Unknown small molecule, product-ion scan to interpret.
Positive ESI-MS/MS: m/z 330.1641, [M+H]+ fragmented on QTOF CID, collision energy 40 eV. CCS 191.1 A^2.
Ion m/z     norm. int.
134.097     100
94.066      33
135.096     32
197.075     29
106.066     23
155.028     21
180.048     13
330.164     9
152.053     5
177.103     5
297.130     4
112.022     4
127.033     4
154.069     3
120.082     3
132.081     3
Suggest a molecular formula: C18H23N3OS
Name: 2-(cyclopropylmethyl)-4-methyl-N-[2-(6-methylpyridin-3-yl)propan-2-yl]-1,3-thiazole-5-carboxamide
Can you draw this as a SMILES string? Cc1ccc(C(C)(C)NC(=O)c2sc(CC3CC3)nc2C)cn1
